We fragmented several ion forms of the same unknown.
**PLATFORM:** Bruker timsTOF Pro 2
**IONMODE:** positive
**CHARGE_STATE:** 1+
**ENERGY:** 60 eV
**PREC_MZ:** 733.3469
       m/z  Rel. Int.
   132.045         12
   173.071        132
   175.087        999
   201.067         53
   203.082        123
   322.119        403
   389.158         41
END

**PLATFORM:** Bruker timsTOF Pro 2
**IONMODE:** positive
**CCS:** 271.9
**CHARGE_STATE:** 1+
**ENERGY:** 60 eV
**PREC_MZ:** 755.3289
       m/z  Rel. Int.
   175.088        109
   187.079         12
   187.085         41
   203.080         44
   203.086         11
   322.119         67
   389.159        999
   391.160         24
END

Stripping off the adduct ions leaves 366.1698 from 733.3469 as [2M+H]+; 366.1698 from 755.3289 as [2M+Na]+.
Q: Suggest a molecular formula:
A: C20H22N4O3
Q: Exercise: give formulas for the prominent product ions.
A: from the [2M+Na]+ precursor, 389.159 C20H22N4NaO3+; 322.119 C18H16N3O3+; 187.085 C9H12N2NaO+; 175.088 C10H11N2O+
Q: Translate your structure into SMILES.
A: CCNC(=O)c1cccc(NC(=O)Cn2c(=O)n(CC)c3ccccc32)c1
